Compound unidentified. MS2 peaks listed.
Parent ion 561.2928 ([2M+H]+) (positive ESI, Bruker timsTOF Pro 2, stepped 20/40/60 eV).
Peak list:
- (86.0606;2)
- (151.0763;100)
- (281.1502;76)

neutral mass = 280.1423
fragments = 281.1502 C14H21N2O4+, 151.0763 C9H11O2+
formula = C14H20N2O4
smiles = COc1ccc(CNC(=O)C2CC(O)CN2)cc1OC
name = N-[(3,4-dimethoxyphenyl)methyl]-4-hydroxypyrrolidine-2-carboxamide
